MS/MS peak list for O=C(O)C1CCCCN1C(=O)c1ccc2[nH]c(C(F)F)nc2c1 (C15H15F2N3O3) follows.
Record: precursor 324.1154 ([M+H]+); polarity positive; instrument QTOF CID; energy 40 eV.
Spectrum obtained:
peak_mz	84.081	117.045	167.042	175.031	195.037
int	2.1	2.2	20.1	7.3	100.0
label	C5H10N+	C7H5N2+	C8H5F2N2+	C9H4FN2O+	C9H5F2N2O+
